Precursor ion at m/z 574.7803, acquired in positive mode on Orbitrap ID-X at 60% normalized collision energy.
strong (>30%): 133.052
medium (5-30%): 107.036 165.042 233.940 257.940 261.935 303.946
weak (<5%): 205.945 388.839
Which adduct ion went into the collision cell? [M+NH4]+
Chemical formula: C9H6I3NO3
For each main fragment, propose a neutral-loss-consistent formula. 388.839 C7H5I2NO2+; 303.946 C9H7INO3+; 257.940 C8H5INO+
Structural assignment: C(C)(=O)Nc1c(I)cc(I)c(C(=O)O)c1I
Give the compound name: Acetrizoic acid
